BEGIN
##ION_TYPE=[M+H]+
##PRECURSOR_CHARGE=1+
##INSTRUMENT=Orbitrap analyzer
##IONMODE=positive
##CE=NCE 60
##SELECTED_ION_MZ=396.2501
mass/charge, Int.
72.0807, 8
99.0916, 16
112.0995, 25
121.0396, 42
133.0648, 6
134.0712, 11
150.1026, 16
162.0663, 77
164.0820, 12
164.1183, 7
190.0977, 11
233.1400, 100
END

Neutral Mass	395.2434
Precursor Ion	C21H30N7O+
Formula	C21H29N7O
Groups	amide; tertiary amine; aniline nitrogen; pyridine; piperazine; pyrimidine
Smiles	c1(N2CCN(CC)CC2)ncc(C(=O)N2CCN(c3ccccn3)CC2)c(C)n1
